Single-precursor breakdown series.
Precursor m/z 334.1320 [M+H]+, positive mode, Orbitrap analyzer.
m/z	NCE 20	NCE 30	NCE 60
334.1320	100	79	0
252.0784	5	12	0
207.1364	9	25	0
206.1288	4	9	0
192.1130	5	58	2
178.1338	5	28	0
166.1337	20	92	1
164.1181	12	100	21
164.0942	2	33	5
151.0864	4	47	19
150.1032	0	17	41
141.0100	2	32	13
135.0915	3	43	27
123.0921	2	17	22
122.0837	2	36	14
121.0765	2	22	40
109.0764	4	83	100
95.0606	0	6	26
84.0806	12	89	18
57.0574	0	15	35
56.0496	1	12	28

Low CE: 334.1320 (C17H21ClN3O2+) most intense. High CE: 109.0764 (C6H9N2+) most intense.
Main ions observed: 252.0784 C13H15ClNO2+, 207.1364 C11H17N3O+, 192.1130 C10H14N3O+, 178.1338 C10H16N3+, 166.1337 C9H16N3+, 164.1181 C9H14N3+, 150.1032 C8H12N3+, 141.0100 C7H6ClO+. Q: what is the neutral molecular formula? C17H20ClN3O2. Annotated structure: c1cccc(OCC(=O)N2CCC(c3cnn(C)c3)CC2)c1Cl.
